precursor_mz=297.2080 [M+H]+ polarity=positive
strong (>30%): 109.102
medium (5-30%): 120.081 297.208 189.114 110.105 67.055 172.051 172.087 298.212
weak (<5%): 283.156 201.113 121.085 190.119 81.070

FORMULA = C18H24N4
PRECURSOR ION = C18H25N4+
FRAGMENTS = 189.114 C10H13N4+; 120.081 C8H10N+; 109.102 C8H13+
RDBE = 9
SMILES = CC12CC1CCCC2NCc1ccc(Cn2cncn2)cc1
NAME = 1-methyl-N-({4-[(1H-1,2,4-triazol-1-yl)methyl]phenyl}methyl)bicyclo[4.1.0]heptan-2-amine
INSTRUMENT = Bruker timsTOF Pro 2
COLLISION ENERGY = 20 eV
CCS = 173.0
